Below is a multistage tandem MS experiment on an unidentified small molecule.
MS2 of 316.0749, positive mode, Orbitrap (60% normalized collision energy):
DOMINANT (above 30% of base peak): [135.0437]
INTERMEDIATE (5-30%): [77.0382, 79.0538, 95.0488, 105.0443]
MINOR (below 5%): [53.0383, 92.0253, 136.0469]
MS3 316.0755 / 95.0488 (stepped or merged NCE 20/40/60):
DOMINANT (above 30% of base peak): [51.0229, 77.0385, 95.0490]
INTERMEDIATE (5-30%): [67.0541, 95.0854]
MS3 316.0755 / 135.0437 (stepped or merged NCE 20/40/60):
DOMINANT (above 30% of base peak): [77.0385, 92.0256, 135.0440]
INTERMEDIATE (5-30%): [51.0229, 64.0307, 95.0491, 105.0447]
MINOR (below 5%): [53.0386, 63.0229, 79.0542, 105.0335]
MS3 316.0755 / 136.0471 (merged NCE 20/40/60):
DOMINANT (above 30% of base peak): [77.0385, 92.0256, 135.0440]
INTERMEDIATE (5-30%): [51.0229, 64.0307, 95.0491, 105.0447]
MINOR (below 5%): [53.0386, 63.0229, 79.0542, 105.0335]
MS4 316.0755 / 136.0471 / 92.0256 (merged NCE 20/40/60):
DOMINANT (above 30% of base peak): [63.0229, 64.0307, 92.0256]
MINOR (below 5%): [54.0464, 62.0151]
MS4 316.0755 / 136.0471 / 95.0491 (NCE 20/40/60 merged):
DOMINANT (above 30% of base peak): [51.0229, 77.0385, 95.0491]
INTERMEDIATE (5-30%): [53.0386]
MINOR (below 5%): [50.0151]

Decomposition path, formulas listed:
C15H14N3O3S+, minus C9H7N3O2S gives C6H7O+
C15H14N3O3S+, minus C7H7N3OS gives C8H7O2+
{"adduct": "[M+H]+", "formula": "C15H13N3O3S", "smiles": "COc1ccccc1C(=O)Nc1nnc(Cc2cccs2)o1"}
